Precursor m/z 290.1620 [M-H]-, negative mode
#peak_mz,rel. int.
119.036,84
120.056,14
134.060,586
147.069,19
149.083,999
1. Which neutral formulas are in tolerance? C14H21N5O2 (-0.9 ppm), C13H25NO6 (+3.7 ppm), C13H26ClN3O2 (-7.1 ppm); 10 CHNOPSFCl formulas within 10 ppm
2. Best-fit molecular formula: C14H21N5O2
3. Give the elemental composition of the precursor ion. C14H20N5O2-
4. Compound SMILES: CCc1nn(C)c2[nH]nc(NC(=O)C3CCCOC3C)c12
5. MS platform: Bruker timsTOF Pro 2
6. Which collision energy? 40 eV
7. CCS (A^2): 175.8
